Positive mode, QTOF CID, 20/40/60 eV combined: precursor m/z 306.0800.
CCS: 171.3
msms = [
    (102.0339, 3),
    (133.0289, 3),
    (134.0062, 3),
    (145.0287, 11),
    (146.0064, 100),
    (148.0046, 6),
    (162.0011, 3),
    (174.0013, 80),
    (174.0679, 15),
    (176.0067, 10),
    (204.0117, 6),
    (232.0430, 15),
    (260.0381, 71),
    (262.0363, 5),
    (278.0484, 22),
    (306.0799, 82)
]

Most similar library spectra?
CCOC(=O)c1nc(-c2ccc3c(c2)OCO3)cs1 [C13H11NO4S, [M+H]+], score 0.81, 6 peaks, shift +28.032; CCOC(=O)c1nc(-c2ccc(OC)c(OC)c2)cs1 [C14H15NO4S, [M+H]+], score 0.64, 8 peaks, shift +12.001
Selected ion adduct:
[M+H]+
Suggest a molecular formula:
C15H15NO4S
Determine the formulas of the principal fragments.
260.0381 C13H10NO3S+, 174.0013 C9H4NOS+, 146.0064 C8H4NS+
Determine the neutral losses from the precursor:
C2H6O (ethanol) to 260.0381
Canonical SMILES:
CCOC(=O)c1nc(-c2ccc3c(c2)OCCCO3)cs1
